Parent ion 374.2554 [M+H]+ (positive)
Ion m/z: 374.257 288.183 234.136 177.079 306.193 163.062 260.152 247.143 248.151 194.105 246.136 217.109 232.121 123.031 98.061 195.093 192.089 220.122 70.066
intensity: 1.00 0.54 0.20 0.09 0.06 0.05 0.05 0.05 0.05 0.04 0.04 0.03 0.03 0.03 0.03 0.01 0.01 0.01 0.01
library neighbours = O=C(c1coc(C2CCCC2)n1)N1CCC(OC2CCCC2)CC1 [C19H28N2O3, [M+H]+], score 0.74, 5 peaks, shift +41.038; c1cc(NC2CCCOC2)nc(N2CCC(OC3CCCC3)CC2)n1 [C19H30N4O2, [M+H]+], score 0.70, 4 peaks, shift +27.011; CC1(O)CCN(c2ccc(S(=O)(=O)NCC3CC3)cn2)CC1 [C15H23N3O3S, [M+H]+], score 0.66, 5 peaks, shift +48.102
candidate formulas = C11H33FN9O2P (+0.6 ppm), C20H31N5O2 (+0.9 ppm), C18H36N3O3P (-3.5 ppm), C18H30F3N5 (+7.5 ppm), C25H31N3 (-9.8 ppm); 20 CHNOPSFCl formulas within 10 ppm
formula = C20H31N5O2
name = 4-(cyclopentyloxy)-1-[4-(prop-2-en-1-yl)-5-(pyrrolidine-1-carbonyl)-4H-1,2,4-triazol-3-yl]piperidine
smiles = C=CCn1c(C(=O)N2CCCC2)nnc1N1CCC(OC2CCCC2)CC1
instrument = Bruker timsTOF Pro 2
collision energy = 20/40/60 eV combined
ccs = 196.4
